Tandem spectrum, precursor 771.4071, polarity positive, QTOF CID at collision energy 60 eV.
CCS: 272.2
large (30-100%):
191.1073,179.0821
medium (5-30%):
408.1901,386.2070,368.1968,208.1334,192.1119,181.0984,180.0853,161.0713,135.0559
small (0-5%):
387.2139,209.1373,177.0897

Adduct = [2M+H]+
Formula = C21H27N3O4
Fragments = 386.2070 C21H28N3O4+; 368.1968 C21H26N3O3+; 208.1334 C12H18NO2+; 191.1073 C12H15O2+; 181.0984 C9H13N2O2+; 179.0821 C9H11N2O2+; 161.0713 C9H9N2O+; 135.0559 C7H7N2O+
Groups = amide, methoxy, benzene ring, pyrazole
Smiles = COc1cc(CC2CN(C(=O)c3n[nH]c4c3CC(C)OC4C)C2)cc(OC)c1
